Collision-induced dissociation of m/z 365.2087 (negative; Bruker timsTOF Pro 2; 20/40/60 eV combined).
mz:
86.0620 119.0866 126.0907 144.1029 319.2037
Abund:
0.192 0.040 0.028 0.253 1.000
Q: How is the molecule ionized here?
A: [M+HCOO]-
Q: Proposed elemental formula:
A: C18H28N2O3
Q: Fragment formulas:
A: 319.2037 C18H27N2O3-, 144.1029 C7H14NO2-, 119.0866 C9H11-, 86.0620 C4H8NO-
Q: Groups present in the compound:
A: alcohol; urea; benzene ring
Q: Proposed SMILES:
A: Cc1cccc(C)c1CCNC(=O)N(C)CC1(O)CCOCC1
